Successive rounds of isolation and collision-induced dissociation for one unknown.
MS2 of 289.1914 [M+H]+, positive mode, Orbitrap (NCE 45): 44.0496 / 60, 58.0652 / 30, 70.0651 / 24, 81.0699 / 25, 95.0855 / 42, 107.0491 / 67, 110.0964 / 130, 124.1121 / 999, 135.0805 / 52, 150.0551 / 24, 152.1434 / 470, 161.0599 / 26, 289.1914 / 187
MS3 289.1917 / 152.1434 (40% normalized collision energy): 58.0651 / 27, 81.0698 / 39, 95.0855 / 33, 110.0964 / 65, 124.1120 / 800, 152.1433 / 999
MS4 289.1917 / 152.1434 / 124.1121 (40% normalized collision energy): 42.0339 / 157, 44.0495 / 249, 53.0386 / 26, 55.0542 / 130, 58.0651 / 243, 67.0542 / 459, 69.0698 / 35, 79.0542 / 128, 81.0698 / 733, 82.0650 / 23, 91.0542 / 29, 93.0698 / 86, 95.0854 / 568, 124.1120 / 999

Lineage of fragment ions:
C17H25N2O2+, minus C7H7NO2 gives C10H18N+, minus C2H4 gives C8H14N+
formula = C17H24N2O2
smiles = NC(=O)c1ccc(OCCCN2CC3CCCC3C2)cc1
